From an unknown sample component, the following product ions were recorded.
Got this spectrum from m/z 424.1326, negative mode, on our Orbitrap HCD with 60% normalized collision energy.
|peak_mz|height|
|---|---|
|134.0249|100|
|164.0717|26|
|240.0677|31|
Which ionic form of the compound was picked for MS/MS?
[M+Cl]-
So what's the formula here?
C24H23NO4
Canonical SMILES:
CCC(Oc1cccc(NC(=O)c2cccc(OC)c2)c1)C(=O)c1ccccc1
